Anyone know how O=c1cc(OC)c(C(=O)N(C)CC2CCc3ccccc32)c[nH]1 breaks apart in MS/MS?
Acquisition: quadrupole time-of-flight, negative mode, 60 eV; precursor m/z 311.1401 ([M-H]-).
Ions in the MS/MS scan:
peaks = [(193.062,39),(178.039,100),(177.031,22),(163.052,14),(150.020,55),(122.025,60),(111.033,10),(109.017,24),(97.041,9),(93.022,13),(81.022,21),(65.998,9)]
